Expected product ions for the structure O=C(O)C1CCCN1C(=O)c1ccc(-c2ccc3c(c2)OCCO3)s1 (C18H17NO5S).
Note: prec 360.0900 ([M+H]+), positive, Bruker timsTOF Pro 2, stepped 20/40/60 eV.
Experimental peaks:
ions = [(173.0605,378),(217.0335,105,"C12H9O2S+"),(245.0276,999,"C13H9O3S+")]
Ion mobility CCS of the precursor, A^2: 263.2
